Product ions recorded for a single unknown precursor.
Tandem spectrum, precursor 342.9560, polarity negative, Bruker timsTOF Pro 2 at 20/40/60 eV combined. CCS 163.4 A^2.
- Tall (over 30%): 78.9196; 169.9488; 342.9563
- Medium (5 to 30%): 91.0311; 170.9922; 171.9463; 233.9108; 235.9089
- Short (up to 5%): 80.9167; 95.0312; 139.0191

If [M-H]- is correct, the neutral compound is 342.9560 + 1.0073 = 343.9633 Da.
Allowing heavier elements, C12H10BrFN2O2S fits at +0.7 ppm (RDBE 8).
Peak-by-peak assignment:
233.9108 C5H3BrN2O2S-, loss of C7H6F
170.9922 C7H4FO2S-, loss of C5H5BrN2
169.9488 C5H3BrN2-, loss of C7H6FO2S
78.9196 Br-, loss of C12H9FN2O2S; bromide
Rough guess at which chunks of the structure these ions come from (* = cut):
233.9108 *S(=O)(=O)Nc1ncccc1Br
170.9922 *S(=O)(=O)Cc1cccc(F)c1
169.9488 *Nc1ncccc1Br
Best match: N-(3-bromopyridin-2-yl)-1-(3-fluorophenyl)methanesulfonamide (C12H10BrFN2O2S), SMILES N(c1ncccc1Br)S(=O)(=O)Cc1cccc(F)c1
